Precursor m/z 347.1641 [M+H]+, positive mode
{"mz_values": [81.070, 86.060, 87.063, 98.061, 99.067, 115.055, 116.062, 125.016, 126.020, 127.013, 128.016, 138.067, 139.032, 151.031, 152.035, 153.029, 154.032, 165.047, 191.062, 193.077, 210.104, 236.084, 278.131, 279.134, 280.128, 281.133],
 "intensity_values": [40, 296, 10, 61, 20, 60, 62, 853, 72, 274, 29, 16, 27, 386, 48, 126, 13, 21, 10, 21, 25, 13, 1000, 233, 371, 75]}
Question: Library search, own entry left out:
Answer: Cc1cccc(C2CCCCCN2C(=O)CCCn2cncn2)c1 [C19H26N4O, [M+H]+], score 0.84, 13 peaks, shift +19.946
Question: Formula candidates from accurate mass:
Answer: C11H22F4N6S (+1.6 ppm), C18H23ClN4O (+2.3 ppm), C10H21F3N6O4 (-2.4 ppm), C17H28Cl2N2O (-3.0 ppm), C11H26N2O10 (-5.6 ppm); 63 CHNOPSFCl formulas within 10 ppm
Question: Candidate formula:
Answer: C18H23ClN4O
Question: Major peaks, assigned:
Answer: 278.131 C16H21ClNO+, 151.031 C9H8Cl+, 125.016 C7H6Cl+
Question: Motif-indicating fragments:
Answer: 125.016 = chlorobenzyl
Question: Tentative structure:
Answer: O=C(CCCn1cncn1)N1CCCCCC1c1ccc(Cl)cc1
Question: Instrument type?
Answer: Bruker timsTOF Pro 2
Question: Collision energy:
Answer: 40 eV
Question: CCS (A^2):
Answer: 174.4
